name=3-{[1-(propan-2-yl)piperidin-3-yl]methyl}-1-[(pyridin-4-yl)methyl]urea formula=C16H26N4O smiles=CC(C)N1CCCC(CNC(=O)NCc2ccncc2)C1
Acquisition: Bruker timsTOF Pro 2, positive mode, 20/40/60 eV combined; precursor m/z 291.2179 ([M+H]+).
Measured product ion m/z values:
96.081 79
98.097 149
135.056 304
140.144 99
141.103 204
157.170 145
183.150 296
291.218 999
